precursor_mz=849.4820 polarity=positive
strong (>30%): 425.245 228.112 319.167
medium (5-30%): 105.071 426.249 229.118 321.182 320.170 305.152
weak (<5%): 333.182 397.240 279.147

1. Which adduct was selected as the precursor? [2M+H]+
2. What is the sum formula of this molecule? C26H28N6
3. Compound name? 1-benzyl-4-{4-[(2-methylphenyl)methyl]-5-(pyridin-2-yl)-4H-1,2,4-triazol-3-yl}piperazine
4. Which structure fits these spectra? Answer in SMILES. Cc1ccccc1Cn1c(-c2ccccn2)nnc1N1CCN(Cc2ccccc2)CC1
5. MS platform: Bruker timsTOF Pro 2
6. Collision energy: 60 eV
7. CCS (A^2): 295.2
